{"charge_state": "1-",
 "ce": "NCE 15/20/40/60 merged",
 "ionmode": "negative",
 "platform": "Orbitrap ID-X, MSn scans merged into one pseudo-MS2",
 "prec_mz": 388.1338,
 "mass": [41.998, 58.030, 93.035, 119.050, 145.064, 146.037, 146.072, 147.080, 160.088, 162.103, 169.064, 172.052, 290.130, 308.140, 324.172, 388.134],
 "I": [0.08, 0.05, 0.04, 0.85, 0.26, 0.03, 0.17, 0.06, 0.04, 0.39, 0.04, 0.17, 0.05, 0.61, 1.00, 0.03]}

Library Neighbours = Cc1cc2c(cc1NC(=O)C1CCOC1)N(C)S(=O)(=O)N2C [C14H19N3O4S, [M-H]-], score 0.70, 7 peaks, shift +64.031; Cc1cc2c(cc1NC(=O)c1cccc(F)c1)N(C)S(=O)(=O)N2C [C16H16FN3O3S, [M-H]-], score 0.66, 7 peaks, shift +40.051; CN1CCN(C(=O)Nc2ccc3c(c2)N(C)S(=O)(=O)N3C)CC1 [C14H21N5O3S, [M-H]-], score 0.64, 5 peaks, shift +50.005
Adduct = [M-H]-
Neutral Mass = 389.1409
Formula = C19H23N3O4S
Precursor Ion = C19H22N3O4S-
Fragments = 324.172 C19H22N3O2-; 308.140 C18H18N3O2-; 290.130 C18H16N3O-; 162.103 C9H12N3-; 160.088 C9H10N3-; 119.050 C8H7O-; 58.030 C2H4NO-; 41.998 CNO-
Smiles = COc1ccc(CCC(=O)Nc2cc3c(cc2C)N(C)S(=O)(=O)N3C)cc1
